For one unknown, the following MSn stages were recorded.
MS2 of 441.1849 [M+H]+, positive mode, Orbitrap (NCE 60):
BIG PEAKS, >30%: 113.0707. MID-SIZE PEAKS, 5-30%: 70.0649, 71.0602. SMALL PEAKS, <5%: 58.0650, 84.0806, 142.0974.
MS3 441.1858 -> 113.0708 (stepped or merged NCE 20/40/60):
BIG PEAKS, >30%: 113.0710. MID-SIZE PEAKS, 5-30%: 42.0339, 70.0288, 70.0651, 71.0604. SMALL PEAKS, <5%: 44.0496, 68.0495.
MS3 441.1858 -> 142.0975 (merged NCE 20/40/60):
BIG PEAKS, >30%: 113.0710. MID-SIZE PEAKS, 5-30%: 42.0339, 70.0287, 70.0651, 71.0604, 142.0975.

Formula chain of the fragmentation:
C24H27ClFN4O+ -(C19H18ClFN2)-> C5H9N2O+
C24H27ClFN4O+ -(C18H15ClFN)-> C6H12N3O+
{"formula": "C24H26ClFN4O", "smiles": "O=C1NCCN1CCN1CCC(c2cn(-c3ccc(F)cc3)c3ccc(Cl)cc23)CC1", "name": "Sertindole"}
